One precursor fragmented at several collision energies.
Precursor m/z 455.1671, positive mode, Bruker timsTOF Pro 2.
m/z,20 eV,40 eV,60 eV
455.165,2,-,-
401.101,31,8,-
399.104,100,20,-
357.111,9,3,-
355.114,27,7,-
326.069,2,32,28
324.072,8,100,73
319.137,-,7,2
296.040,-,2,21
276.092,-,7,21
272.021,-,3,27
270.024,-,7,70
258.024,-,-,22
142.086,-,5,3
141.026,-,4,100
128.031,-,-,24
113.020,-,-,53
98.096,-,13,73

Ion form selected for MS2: [M+H]+
Main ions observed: 399.104 C17H18ClF2N4O3+, 324.072 C15H13ClF2N3O+, 296.040 C13H9ClF2N3O+, 270.024 C11H7ClF2N3O+, 258.024 C10H7ClF2N3O+, 113.020 C6H3F2+, 98.096 C6H12N+
Formula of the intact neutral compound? C21H25ClF2N4O3
Compound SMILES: CN(C(=O)OC(C)(C)C)C1CCCN(c2cnn(-c3ccc(F)cc3F)c(=O)c2Cl)C1
